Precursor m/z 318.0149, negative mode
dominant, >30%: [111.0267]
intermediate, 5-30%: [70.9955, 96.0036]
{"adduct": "[M-H]-", "candidate_formulas": "C13H9ClF3NO3 (-0.4 ppm), C11H14ClN3O2S2 (+1.8 ppm), C16H8ClF2NO2 (+3.2 ppm), C12H12F2NO3PS (-6.8 ppm); 76 CHNOPSFCl formulas within 10 ppm", "formula": "C11H14ClN3O2S2", "smiles": "Cc1cc(S(=O)(=O)Nc2c(Cl)c(C)nn2C)sc1C", "instrument": "Bruker timsTOF Pro 2", "collision_energy": "60 eV", "ccs": "177.6"}
